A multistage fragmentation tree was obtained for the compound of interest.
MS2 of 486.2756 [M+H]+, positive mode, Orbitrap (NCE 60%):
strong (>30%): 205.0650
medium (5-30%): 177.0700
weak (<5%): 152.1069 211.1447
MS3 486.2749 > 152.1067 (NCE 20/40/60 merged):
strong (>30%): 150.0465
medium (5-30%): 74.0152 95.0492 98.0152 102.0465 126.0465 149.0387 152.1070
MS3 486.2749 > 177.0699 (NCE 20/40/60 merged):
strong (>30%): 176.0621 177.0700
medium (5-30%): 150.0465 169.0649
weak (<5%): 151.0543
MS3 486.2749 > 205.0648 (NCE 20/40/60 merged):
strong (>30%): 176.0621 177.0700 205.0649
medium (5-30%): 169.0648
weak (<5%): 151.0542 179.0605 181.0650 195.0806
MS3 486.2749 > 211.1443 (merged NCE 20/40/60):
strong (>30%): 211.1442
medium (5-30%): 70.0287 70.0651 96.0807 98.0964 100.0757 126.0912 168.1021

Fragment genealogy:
C30H36N3O3+ -(C21H22N2O2)-> C9H14NO+
C30H36N3O3+ -(C16H27N3O3)-> C14H9+
C30H36N3O3+ -(C15H27N3O2)-> C15H9O+
C30H36N3O3+ -(C19H17NO)-> C11H19N2O2+
- Provide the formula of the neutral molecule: C30H35N3O3
- Identify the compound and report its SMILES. O=C(c1c2ccccc2cc2ccccc12)N1CCC(N2CCCC(C(=O)N3CCOCC3)C2)CC1
